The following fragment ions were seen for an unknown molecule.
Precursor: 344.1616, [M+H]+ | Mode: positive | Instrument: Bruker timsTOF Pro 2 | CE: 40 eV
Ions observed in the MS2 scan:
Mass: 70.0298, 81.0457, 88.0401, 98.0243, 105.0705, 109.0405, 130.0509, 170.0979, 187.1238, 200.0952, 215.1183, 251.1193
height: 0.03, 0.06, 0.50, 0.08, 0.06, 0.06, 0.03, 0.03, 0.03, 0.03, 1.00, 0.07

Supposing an [M+H]+ ion, M works out to 344.1616 - 1.0073 = 343.1543 Da.
For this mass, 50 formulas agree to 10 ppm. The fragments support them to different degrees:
C16H26NO5P -1.6 ppm, 99%
C18H21N3O4 +3.3 ppm, 100%
C16H18FN7O -4.0 ppm, 98%
C12H22N7O3P +6.3 ppm, 98%
C13H19F2N7O2 -7.3 ppm, 98%
C18H21N3O4 (+3.3 ppm, RDBE 10) gives the best fit to the product ions.
Annotated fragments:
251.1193 C16H15N2O+, loss of C2H7NO3
215.1183 C13H15N2O+, loss of C5H7NO3
109.0405 C5H5N2O+, loss of C13H17NO3
105.0705 C8H9+, loss of C10H13N3O4
98.0243 C4H4NO2+, loss of C14H18N2O2
88.0401 C3H6NO2+, loss of C15H16N2O2
81.0457 C4H5N2+, loss of C14H17NO4
Pieces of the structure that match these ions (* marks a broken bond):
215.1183 *Nc1cccnc1Oc1cccc(C)c1C
109.0405 *Nc1cccnc1O*
105.0705 *c1cccc(C)c1C
98.0243 *C(=O)CCNC(*)=O
The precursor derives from methyl N-(2-{[2-(2,3-dimethylphenoxy)pyridin-3-yl]carbamoyl}ethyl)carbamate (C18H21N3O4), SMILES COC(=O)NCCC(=O)Nc1cccnc1Oc1cccc(C)c1C.
